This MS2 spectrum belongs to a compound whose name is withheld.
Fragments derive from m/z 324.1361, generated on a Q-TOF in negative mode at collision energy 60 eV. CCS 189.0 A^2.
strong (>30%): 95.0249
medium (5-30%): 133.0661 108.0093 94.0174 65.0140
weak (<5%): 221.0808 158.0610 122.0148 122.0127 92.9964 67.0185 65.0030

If [M-H]- is correct, the neutral compound is 324.1361 + 1.0073 = 325.1434 Da.
Got 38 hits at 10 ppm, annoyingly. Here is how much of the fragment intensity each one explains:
C15H20FN3O4 -1.3 ppm, 100%
C18H19N3O3 +2.3 ppm, 100%
C12H20N7O2P +5.4 ppm, 100%
C11H16FN9O2 +7.0 ppm, 100%
C15H23N3O3S -8.1 ppm, 100%
Equal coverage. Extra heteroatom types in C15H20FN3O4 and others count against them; C18H19N3O3 stands (+2.3 ppm, RDBE 11).
Peak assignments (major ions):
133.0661 C9H9O-, loss of C9H9N3O2
122.0127 C5H2N2O2-, loss of C13H16NO
108.0093 C5H2NO2-, loss of C13H16N2O
95.0249 C4H3N2O-, loss of C14H15NO2
94.0174 C4H2N2O-, loss of C14H16NO2
65.0140 C3HN2-, loss of C15H17NO3
Answer: C18H19N3O3, Cc1c(C(NC(=O)c2ccc(=O)[nH]n2)C(C)C)oc2ccccc12
